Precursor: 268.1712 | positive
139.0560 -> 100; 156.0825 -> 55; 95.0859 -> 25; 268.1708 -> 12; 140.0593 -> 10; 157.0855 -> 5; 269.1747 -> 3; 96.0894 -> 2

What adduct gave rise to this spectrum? [M+H]+. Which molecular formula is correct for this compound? C15H22FNO2. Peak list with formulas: 156.0825 C8H11FNO+; 139.0560 C8H8FO+; 95.0859 C7H11+. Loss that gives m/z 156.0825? C7H12O. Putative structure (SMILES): COc1ccc(F)c(CNC2(CCO)CCCC2)c1. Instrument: Bruker timsTOF Pro 2. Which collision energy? 20 eV. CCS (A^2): 160.9.
